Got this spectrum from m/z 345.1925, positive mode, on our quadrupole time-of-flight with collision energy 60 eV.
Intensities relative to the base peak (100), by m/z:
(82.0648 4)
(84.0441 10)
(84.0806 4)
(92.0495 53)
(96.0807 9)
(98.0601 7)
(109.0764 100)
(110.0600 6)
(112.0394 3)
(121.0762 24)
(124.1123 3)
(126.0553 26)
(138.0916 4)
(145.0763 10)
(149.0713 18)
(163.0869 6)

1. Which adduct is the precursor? [M+H]+
2. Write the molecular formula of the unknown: C18H24N4O3
3. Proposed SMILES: Cc1ccnc(NC(=O)CN(C)C(=O)C2CC(=O)N(CC3CC3)C2)c1
4. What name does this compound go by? 2-{1-[1-(cyclopropylmethyl)-5-oxopyrrolidin-3-yl]-N-methylformamido}-N-(4-methylpyridin-2-yl)acetamide
